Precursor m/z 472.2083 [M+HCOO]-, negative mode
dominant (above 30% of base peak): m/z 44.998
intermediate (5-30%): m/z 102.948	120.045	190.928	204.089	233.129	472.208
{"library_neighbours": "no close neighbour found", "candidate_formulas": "C19H33F3NO4P (+0.4 ppm), C21H31F2N3O2S (-1.0 ppm), C23H29N3O5 (-1.5 ppm), C14H31FN7O5P (-1.7 ppm), C18H32F3N3O3S (-3.6 ppm); 47 CHNOPSFCl formulas within 5 ppm", "formula": "C23H29N3O5", "rdbe": "11", "smiles": "CCOc1ccc(N2CC(CNC(=O)NCc3ccc(OC)c(OC)c3)CC2=O)cc1", "instrument": "Orbitrap ID-X", "collision_energy": "NCE 15/20/60 merged"}
